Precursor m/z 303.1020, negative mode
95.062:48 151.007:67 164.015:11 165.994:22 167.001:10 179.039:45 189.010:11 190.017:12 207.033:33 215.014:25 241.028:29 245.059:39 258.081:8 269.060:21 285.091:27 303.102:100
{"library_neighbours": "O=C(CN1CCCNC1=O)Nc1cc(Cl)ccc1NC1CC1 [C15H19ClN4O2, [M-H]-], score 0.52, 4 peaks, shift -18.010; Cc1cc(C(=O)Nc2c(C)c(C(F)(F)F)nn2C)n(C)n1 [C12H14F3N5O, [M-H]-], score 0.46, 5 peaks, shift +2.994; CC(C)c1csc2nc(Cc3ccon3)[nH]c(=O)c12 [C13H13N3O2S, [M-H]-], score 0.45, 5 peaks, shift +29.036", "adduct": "[M-H]-", "candidate_formulas": "C15H17ClN4O (+0.6 ppm), C14H17N4O2P (+1.2 ppm), C12H17F5O3 (-1.7 ppm), C13H21FN2OS2 (+4.4 ppm), C12H20F4O2S (-9.0 ppm); 53 CHNOPSFCl formulas within 10 ppm", "formula": "C15H17ClN4O", "fragments": "285.091 C15H14ClN4-; 245.059 C12H10ClN4-; 241.028 C12H6ClN4-; 215.014 C10H4ClN4-; 207.033 C10H8ClN2O-; 179.039 C9H8ClN2-; 151.007 C7H4ClN2-; 95.062 C5H7N2-", "groups": "amide, aniline nitrogen, benzene ring, pyrazole, aryl chloride", "name": "N-[5-chloro-2-(cyclopropylamino)phenyl]-1-ethyl-1H-pyrazole-4-carboxamide", "smiles": "CCn1cc(C(=O)Nc2cc(Cl)ccc2NC2CC2)cn1", "instrument": "Bruker timsTOF Pro 2", "collision_energy": "20/40/60 eV combined", "ccs": "177.9"}
